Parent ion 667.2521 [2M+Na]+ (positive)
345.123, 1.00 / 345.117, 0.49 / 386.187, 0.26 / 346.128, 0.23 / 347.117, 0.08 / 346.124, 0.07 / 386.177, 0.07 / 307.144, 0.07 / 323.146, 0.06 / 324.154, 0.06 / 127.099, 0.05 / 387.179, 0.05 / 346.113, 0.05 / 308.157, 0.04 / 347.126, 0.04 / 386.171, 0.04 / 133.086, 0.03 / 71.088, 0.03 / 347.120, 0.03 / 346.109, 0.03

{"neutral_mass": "322.1317", "formula": "C19H18N2O3", "rdbe": "12", "smiles": "Cc1cccc(Cn2cccc(C(=O)NCc3ccoc3)c2=O)c1", "name": "N-[(furan-3-yl)methyl]-1-[(3-methylphenyl)methyl]-2-oxo-1,2-dihydropyridine-3-carboxamide", "instrument": "Bruker timsTOF Pro 2", "collision_energy": "40 eV", "ccs": "263.8"}
